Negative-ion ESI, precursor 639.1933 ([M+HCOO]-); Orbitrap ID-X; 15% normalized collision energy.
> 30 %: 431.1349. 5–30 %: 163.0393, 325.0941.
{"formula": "C28H34O14", "rdbe": "12", "name": "Shancigusin I", "smiles": "O=C(C=Cc1ccc(OC2OC(CO)C(O)C(O)C2O)cc1)OCc1ccc(OC2OC(CO)C(O)C(O)C2O)cc1"}
